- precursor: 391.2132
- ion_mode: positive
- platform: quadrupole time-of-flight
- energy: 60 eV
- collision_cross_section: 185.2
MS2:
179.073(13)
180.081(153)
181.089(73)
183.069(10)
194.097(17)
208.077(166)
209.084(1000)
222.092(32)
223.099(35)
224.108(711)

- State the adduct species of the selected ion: [M+H]+
- What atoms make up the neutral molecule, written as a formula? C23H26N4O2
- Enter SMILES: Cc1cccc(Nc2ccccc2C(=O)N2CCOC(Cn3cccn3)C2)c1C
